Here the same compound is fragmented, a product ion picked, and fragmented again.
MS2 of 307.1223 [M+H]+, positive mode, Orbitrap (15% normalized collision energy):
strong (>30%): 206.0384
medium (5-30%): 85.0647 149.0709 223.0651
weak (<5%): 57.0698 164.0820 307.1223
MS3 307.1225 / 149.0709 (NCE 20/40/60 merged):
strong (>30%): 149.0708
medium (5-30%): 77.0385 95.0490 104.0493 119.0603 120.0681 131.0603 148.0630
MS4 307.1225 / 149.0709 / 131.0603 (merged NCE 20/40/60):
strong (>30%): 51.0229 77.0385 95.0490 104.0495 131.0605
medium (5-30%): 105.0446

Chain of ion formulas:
C14H19N4O2S+, minus C6H10N2OS gives C8H9N2O+, minus H2O gives C8H7N2+
Question: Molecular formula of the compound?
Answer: C14H18N4O2S
Question: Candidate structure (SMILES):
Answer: Cc1cc(C)n(NC(=S)NC(=O)CC(C)C)c(=O)c1C#N
